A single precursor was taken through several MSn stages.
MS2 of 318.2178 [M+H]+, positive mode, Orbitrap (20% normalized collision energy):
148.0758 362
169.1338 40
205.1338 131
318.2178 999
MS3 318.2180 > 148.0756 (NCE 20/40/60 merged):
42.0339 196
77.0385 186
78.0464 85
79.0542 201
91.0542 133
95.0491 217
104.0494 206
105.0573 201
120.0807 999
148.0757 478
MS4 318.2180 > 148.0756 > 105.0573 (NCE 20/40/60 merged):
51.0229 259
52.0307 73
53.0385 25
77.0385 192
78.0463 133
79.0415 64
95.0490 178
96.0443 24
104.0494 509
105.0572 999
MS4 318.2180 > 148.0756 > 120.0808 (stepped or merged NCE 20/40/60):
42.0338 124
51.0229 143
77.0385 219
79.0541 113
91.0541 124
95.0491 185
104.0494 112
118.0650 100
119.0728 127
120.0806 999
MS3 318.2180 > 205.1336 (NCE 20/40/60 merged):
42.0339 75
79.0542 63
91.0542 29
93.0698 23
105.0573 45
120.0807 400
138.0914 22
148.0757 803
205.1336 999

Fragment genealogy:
C18H28N3O2+ -(C9H18N2O)-> C9H10NO+ -(C2H3O)-> C7H7N+
C18H28N3O2+ -(C9H18N2O)-> C9H10NO+ -(CO)-> C8H10N+
C18H28N3O2+ -(C6H11NO)-> C12H17N2O+
Formula	C18H27N3O2
Smiles	C1CN(C(=O)c2cccc(N(C)C)c2)CCN(C2CCOC2)C1
